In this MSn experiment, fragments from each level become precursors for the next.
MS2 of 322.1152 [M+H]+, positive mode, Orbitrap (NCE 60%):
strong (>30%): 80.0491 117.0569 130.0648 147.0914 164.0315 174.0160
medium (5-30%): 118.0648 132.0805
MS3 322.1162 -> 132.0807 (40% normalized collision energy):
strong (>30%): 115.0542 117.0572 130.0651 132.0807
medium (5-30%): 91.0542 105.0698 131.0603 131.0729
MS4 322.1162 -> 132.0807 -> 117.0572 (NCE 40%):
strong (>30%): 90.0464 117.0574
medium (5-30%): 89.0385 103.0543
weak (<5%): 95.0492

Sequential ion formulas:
C16H15F3N3O+ -(C7H5F3N2O)-> C9H10N+ -(CH3)-> C8H7N+
1. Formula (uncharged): C16H14F3N3O
2. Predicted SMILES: O=C(c1ccc(C(F)(F)F)nc1)N1CCCC1c1cccnc1
